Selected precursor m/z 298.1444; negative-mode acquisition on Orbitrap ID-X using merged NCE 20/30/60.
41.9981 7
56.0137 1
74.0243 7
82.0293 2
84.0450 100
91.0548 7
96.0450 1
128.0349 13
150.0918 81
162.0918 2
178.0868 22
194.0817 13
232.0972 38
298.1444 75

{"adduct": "[M-H]-", "neutral_mass": "299.1521", "candidate_formulas": "C13H22ClN5O (+1.3 ppm), C18H21NO3 (-1.6 ppm), C11H18FN7O2 (+3.6 ppm); 14 CHNOPSFCl formulas within 5 ppm", "formula": "C18H21NO3", "smiles": "O=C(O)CN(CCc1ccccc1)C(=O)C1CC2C=CC1C2"}
